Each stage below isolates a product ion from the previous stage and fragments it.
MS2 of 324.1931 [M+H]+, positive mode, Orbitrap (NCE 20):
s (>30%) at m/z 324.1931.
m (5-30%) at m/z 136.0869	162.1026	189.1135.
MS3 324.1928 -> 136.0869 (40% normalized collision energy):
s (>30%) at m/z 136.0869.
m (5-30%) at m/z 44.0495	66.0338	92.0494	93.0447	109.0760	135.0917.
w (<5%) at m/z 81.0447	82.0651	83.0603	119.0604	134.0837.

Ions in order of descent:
C17H22N7+ -(C10H12N4)-> C7H10N3+
Q: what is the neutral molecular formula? C17H21N7. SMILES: Cc1cc(N2CCN(c3ncncc3C)CC2)n2nc(C)cc2n1.
